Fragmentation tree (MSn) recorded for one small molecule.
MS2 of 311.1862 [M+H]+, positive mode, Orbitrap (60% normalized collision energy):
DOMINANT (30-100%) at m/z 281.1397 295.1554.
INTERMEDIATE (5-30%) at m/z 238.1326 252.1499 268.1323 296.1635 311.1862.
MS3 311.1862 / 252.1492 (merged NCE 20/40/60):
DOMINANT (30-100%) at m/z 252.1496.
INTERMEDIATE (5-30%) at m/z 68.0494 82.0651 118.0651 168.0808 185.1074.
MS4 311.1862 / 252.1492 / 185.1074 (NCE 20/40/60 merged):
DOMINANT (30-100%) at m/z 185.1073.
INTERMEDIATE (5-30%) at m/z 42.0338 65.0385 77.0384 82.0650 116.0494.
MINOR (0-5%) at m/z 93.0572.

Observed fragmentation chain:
C18H23N4O+, minus C2H5NO gives C16H18N3+
Suggest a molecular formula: C18H22N4O
Give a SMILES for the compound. c1(C(C)(C)C)cc(Nc2ccc(C(N)=O)cc2)nc(C2CC2)n1
